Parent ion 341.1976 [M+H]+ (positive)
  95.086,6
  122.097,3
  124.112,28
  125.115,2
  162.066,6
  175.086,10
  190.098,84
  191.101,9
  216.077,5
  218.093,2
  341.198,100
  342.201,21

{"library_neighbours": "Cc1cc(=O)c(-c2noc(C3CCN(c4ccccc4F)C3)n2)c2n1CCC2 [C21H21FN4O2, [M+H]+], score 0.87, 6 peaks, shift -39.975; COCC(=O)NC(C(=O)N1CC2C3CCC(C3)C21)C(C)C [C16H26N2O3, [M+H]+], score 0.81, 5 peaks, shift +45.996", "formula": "C19H24N4O2", "fragments": "190.098 C10H12N3O+, 175.086 C10H11N2O+, 124.112 C8H14N+", "smiles": "C1CNC2CCCCC12c1nc(-c2c3n(c(C)cc2=O)CCC3)no1", "instrument": "Bruker timsTOF Pro 2", "collision_energy": "20/40/60 eV combined", "ccs": "183.5"}
